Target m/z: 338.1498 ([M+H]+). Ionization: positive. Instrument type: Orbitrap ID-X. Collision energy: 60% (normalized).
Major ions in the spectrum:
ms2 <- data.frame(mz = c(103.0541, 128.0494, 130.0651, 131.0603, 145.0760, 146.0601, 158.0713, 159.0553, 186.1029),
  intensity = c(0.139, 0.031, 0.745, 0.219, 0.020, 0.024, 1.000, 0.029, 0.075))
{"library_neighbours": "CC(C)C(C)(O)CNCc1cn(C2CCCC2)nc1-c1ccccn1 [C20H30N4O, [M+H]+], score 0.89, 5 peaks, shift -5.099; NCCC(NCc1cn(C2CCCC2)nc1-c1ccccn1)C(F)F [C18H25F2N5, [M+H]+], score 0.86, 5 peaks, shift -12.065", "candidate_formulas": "C19H19N3O3 (-0.3 ppm), C16H23ClF3NO (+1.5 ppm), C13H25Cl2N5O (-3.2 ppm); 24 CHNOPSFCl formulas within 5 ppm", "formula": "C19H19N3O3", "fragments": "186.1029 C11H12N3+; 158.0713 C9H8N3+", "name": "Voxelotor", "smiles": "n1cccc(COc2cccc(O)c2C=O)c1-c1ccnn1C(C)C"}
